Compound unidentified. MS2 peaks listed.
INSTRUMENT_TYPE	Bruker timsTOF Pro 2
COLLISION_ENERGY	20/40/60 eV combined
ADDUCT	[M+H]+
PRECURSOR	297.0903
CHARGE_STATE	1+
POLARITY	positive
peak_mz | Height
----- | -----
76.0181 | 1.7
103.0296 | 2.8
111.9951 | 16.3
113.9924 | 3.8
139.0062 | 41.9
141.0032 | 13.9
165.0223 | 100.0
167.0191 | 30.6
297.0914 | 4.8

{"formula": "C16H13ClN4", "smiles": "c1(C#N)ccc(CNCc2cn3cc(Cl)ccc3n2)cc1"}
